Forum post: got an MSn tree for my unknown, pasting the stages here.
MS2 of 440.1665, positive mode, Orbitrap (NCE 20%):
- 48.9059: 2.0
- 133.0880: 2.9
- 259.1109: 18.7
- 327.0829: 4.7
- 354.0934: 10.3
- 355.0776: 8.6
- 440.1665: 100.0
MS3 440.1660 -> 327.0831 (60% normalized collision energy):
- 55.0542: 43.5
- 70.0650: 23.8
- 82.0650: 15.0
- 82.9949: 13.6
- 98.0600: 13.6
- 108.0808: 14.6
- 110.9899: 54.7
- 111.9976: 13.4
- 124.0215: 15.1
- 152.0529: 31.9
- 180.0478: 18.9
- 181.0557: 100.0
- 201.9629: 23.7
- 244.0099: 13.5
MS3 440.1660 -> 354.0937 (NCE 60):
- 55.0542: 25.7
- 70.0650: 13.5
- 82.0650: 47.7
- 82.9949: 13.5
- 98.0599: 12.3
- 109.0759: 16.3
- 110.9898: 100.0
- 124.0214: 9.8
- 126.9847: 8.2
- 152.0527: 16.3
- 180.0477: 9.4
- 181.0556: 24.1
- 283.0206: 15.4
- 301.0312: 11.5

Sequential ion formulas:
C20H30N3O4S2+ -(C6H11NO)-> C14H19N2O3S2+
C20H30N3O4S2+ -(C5H10O)-> C15H20N3O3S2+
{"adduct": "[M+H]+", "formula": "C20H29N3O4S2", "smiles": "O=C(NC1CCCC1)C1CCN(S(=O)(=O)c2cc(C(=O)N3CCCC3)cs2)CC1", "name": "N-CYCLOPENTYL-1-{[4-(PYRROLIDINE-1-CARBONYL)THIOPHEN-2-YL]SULFONYL}PIPERIDINE-4-CARBOXAMIDE"}
